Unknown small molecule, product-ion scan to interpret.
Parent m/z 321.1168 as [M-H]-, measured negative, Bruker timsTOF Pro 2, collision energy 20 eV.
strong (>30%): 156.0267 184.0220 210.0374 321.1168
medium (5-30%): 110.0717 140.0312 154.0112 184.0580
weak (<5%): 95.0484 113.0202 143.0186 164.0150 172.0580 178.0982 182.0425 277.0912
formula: C15H16F2N4O2
smiles: Fc1cc2c(cc1F)N(CC(=O)Nc1cc(C)nn1C)CCO2
